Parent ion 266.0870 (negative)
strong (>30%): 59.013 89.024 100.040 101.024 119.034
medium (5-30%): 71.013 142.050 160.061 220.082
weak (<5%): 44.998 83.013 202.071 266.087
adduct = [M+HCOO]-
formula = C8H15NO6
precursor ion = C9H16NO8-
fragments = 119.034 C4H7O4-; 101.024 C4H5O3-; 100.040 C4H6NO2-
groups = amide, aldehyde, alcohol
smiles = N(C(C)=O)C(C=O)C(O)C(O)C(O)CO
reported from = Phaseolus vulgaris, Homo sapiens
instrument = Orbitrap ID-X
collision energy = NCE 15%
